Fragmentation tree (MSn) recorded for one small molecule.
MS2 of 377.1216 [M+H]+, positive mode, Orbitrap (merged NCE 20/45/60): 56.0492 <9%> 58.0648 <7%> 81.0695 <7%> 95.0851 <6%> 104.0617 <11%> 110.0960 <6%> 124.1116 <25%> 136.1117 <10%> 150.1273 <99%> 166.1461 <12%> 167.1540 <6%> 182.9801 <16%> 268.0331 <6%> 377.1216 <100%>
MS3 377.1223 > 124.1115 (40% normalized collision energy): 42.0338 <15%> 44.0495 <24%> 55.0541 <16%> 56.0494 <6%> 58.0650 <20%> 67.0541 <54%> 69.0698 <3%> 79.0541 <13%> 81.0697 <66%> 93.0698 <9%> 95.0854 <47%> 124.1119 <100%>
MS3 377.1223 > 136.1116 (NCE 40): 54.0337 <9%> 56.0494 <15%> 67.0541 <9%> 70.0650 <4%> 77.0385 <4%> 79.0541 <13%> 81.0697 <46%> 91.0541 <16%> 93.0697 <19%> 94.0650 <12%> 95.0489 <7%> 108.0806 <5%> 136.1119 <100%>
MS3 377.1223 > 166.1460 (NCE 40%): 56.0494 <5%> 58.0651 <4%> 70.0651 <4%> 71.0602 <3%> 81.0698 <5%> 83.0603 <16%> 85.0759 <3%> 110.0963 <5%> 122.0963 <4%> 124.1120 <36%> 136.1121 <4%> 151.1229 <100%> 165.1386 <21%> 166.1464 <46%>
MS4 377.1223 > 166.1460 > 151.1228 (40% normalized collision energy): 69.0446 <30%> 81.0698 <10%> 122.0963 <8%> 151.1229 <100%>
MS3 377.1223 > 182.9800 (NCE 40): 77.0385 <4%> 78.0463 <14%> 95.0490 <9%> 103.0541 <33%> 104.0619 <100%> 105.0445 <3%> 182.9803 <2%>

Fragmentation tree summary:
C19H26BrN2O+ -(C11H12BrNO)-> C8H14N+
C19H26BrN2O+ -(C10H12BrNO)-> C9H14N+
C19H26BrN2O+ -(C9H8BrO)-> C10H18N2+ -(CH3)-> C9H15N2+
C19H26BrN2O+ -(C11H18N2O)-> C8H8Br+
formula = C19H25BrN2O
smiles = O=C(CCc1ccccc1Br)N1CC(N2CC3CCCC3C2)C1
